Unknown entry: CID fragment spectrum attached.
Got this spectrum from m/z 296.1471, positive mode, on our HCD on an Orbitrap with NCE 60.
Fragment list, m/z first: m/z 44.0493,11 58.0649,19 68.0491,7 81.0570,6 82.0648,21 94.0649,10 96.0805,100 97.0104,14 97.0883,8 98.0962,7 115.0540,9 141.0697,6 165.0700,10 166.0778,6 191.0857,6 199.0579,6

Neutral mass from [M+H]+: 296.1471 - 1.0073 = 295.1398 Da.
Candidates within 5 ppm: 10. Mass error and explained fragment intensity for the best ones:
C19H21NS +1.2 ppm, 100%
C11H17N7O3 +1.8 ppm, 85%
C9H19F2N7S +2.5 ppm, 94%
C16H22FNOS -2.7 ppm, 88%
C11H25N3O2S2 +3.4 ppm, 85%
On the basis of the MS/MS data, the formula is C19H21NS (+1.2 ppm; 10 rings and double bonds).
Proposed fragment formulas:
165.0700 C13H9+, loss of C6H13NS
115.0540 C9H7+, loss of C10H15NS
97.0883 C6H11N+, loss of C13H11S
97.0104 C5H5S+, loss of C14H17N
96.0805 C6H10N+, loss of C13H12S
94.0649 C6H8N+, loss of C13H14S
82.0648 C5H8N+, loss of C14H14S
58.0649 C3H8N+, loss of C16H14S
44.0493 C2H6N+, loss of C17H16S
Rough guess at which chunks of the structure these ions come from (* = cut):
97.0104 *Cc1sccc1*
82.0648 *CCN(C)CC*
Final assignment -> Pizotifen, C19H21NS, CN1CCC(=C2c3ccccc3CCc3sccc32)CC1
